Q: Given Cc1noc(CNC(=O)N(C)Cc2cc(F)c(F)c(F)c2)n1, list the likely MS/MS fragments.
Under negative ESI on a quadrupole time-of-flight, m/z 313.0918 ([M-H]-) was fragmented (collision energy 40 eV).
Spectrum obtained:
187.0254	4
185.0142	3
184.0379	2	C9H5F3N-
172.0371	3	C8H5F3N-
170.0232	5	C8H3F3N-
170.0197	7
155.0123	3	C8H2F3-
145.0286	4
145.0256	6	C7H4F3-
131.0113	49	C6H2F3-
111.0049	23	C6HF2-
99.0197	23
98.0115	36
97.0041	100
Ion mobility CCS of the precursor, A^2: 170.6
